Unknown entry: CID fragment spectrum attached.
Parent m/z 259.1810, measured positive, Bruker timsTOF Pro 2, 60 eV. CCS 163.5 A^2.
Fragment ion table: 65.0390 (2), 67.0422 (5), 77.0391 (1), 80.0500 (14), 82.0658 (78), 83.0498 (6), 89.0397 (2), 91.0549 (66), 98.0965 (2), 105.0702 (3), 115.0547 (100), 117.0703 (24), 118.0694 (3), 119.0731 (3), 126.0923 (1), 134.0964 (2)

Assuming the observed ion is [M+H]+, M is 259.1810 - 1.0073 = 258.1737 Da.
Searched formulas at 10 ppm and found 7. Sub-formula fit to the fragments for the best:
C16H22N2O +2.0 ppm, 98%
C13H23FN2O2 -2.5 ppm, 36%
C9H19FN8 +8.0 ppm, 56%
In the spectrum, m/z 126.0923 is attributed to C7H12NO+ from C16H22N2O, which C9H19FN8 cannot reproduce.
Fragment-based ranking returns C16H22N2O; error = +2.0 ppm, RDBE = 7.
Formulas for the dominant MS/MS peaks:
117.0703 C9H9+, loss of C7H14N2O
115.0547 C9H7+, loss of C7H16N2O
91.0549 C7H7+, loss of C9H16N2O; benzyl/tropylium
83.0498 C5H7O+, loss of C11H16N2
82.0658 C5H8N+, loss of C11H15NO
80.0500 C5H6N+, loss of C11H17NO
67.0422 C4H5N+, loss of C12H18NO
Portions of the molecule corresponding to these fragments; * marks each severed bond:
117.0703 *CC1Cc2ccccc21
115.0547 *CC1Cc2ccccc21
91.0549 *Cc1ccccc1*
82.0658 *C1CCNCC1
Our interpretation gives N-({bicyclo[4.2.0]octa-1,3,5-trien-7-yl}methyl)-2-(piperidin-4-yl)acetamide (C16H22N2O): C(C(=O)NCC1Cc2ccccc21)C1CCNCC1
